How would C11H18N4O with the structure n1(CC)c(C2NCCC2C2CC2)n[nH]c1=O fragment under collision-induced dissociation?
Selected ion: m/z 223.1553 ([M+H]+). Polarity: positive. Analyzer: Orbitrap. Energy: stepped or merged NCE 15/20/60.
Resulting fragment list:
big peaks [>30%]: 110.0961 [C7H12N+] 223.1557 [C11H19N4O+]. mid-size peaks [5-30%]: 68.0492 [C4H6N+] 69.0570 [C4H7N+] 79.0539 [C6H7+] 81.0696 [C6H9+] 86.0346 [C2H4N3O+] 114.0660 [C4H8N3O+].
